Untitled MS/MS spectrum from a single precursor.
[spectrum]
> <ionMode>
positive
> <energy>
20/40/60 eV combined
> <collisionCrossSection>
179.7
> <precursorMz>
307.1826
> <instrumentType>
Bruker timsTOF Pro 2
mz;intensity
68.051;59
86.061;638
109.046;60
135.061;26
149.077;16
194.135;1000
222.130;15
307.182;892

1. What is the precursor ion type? [M+H]+
2. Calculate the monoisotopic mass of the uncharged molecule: 306.1744
3. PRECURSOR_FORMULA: C17H24FN2O2+
4. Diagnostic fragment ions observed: 109.046 = fluorobenzyl
5. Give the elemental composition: C17H23FN2O2
6. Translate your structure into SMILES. O=C(C1CC(O)CN1)N1CCC(Cc2cccc(F)c2)CC1
